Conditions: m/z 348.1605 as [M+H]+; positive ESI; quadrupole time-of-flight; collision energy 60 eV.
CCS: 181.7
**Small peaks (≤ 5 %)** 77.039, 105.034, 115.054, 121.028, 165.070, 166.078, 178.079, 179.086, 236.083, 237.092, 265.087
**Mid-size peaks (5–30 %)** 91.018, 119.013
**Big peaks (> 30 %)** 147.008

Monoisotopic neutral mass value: 347.1521. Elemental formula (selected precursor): C22H22NO3+. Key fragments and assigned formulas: 265.087 C17H13O3+. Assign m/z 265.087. C17H13O3+. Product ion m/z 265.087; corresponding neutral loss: C5H9N. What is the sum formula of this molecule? C22H21NO3. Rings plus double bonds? 13. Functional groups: amide, benzene ring, piperidine. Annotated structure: c12oc(-c3ccccc3)c(C)c(=O)c1cccc2C(=O)N1CCCCC1.
